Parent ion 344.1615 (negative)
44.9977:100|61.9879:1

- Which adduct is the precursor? [M+HCOO]-
- Possible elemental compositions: C17H21N3O2 (-0.3 ppm), C10H21N9S (-2.6 ppm), C12H24F3N3S (-3.4 ppm); 12 CHNOPSFCl formulas within 5 ppm
- Which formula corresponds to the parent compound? C17H21N3O2
- Annotation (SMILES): Cc1ccccc1-n1cc(C(=O)NCC2CCCOC2)cn1
- What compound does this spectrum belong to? 1-(2-methylphenyl)-N-[(oxan-3-yl)methyl]-1H-pyrazole-4-carboxamide
- Which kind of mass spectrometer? Orbitrap ID-X
- Energy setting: NCE 60%
